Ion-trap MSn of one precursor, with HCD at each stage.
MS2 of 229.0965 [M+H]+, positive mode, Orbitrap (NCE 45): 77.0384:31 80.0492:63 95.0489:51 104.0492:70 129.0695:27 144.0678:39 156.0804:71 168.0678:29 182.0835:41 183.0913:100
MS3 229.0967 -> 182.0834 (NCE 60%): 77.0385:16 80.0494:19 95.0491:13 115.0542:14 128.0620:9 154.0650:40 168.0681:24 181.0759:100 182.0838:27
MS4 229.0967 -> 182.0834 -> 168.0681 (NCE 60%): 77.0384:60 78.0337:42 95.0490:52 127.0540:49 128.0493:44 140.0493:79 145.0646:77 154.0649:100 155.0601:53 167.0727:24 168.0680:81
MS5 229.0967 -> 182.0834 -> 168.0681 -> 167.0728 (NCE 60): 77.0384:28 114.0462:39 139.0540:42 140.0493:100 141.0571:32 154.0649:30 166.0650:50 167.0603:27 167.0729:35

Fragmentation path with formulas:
C13H13N2O2+ -(CH3O2)-> C12H10N2+ -(CH2)-> C11H8N2+
Formula: C13H12N2O2
Which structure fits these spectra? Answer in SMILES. O=C(O)C1CC1c1cnn(-c2ccccc2)c1
